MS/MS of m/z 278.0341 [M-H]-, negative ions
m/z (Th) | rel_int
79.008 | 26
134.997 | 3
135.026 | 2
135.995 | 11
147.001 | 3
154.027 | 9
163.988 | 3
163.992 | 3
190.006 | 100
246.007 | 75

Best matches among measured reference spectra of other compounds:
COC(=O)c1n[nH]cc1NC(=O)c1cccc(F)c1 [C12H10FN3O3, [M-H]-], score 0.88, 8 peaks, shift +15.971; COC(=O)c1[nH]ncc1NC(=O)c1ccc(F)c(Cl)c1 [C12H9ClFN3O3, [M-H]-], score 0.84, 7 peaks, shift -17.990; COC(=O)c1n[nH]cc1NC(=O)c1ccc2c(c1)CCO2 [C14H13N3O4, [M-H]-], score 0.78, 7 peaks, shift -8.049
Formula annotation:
C12H10ClN3O3
Which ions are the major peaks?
246.007 C11H5ClN3O2-
What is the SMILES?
COC(=O)c1n[nH]cc1NC(=O)c1cccc(Cl)c1
Which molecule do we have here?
methyl 4-(3-chlorobenzamido)-1H-pyrazole-3-carboxylate
MS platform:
Bruker timsTOF Pro 2
CE:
40 eV
Collision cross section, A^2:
164.1
